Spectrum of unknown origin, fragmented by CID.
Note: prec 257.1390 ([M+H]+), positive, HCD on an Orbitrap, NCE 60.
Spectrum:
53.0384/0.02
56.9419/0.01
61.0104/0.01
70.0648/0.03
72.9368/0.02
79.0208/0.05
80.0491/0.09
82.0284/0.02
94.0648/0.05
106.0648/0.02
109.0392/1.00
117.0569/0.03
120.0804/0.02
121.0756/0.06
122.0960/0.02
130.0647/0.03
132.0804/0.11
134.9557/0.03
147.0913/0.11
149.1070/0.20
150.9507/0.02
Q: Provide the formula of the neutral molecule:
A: C14H16N4O
Q: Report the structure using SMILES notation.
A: C1(c2cccnc2)CCCN1C(=O)c1cn[nH]c1C
